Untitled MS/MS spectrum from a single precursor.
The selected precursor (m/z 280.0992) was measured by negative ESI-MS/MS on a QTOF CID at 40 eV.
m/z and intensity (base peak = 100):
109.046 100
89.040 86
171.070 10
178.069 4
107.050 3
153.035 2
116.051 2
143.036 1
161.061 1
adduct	[M-H]-
neutral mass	281.1063
fragments	178.069 C10H9FNO-, 109.046 C7H6F-, 89.040 C7H5-
formula	C14H16FNO4
rdbe	7
groups	carboxylic acid; amide; benzene ring; morpholine; aryl fluoride
smiles	Cc1ccc(F)c(C(=O)N2CCOC(C)(C(=O)O)C2)c1
